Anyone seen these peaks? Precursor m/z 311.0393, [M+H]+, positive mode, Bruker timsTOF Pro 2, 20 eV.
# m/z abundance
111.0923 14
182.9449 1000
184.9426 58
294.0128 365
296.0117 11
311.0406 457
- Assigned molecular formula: C13H15BrN2O2
- Which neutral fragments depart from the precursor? H3N (ammonia) to 294.0128
- Identify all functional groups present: amide; benzene ring; pyrrolidine; aryl bromide
- What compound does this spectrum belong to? (3S,4S)-1-(4-bromobenzoyl)-4-methylpyrrolidine-3-carboxamide
- Inferred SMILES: CC1CN(C(=O)c2ccc(Br)cc2)CC1C(N)=O
